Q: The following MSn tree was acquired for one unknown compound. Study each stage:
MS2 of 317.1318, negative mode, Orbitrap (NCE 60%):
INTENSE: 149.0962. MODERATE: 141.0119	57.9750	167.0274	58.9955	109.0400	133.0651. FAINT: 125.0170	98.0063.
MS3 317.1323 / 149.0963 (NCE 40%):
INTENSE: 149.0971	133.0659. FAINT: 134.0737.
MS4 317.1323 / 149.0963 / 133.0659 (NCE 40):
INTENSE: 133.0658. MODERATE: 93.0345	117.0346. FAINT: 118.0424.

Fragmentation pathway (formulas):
C17H21N2O2S-, minus C7H8N2OS gives C10H13O-, minus CH4 gives C9H9O-
Precursor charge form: [M-H]-
From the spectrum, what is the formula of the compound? C17H22N2O2S
Propose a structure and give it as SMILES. Cc1cc(=O)nc(SCCOc2ccc(C(C)(C)C)cc2)[nH]1
